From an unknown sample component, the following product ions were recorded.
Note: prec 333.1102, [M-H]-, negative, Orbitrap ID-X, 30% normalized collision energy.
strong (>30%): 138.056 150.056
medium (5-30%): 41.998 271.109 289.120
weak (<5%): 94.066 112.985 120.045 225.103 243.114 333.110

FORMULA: C16H18N2O6
CLASS: Organic acids and derivatives > Carboxylic acids and derivatives > Amino acids, peptides, and analogues
GROUPS: carboxylic acid, amide, methoxy, primary amine, benzene ring
SMILES: COc1cccc(C(=O)NC2CC(N)(C(=O)O)C3C(C(=O)O)C23)c1
